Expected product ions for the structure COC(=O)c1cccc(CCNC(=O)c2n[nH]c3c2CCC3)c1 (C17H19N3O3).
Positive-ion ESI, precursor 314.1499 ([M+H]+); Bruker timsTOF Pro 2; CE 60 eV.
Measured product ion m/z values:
#mz	Abundance
67.0421	3
77.0391	36
78.0344	7
79.0550	3
80.0497	8
91.0548	3
103.0551	14
105.0457	7
105.0709	6
131.0499	3
133.0405	28
135.0562	100
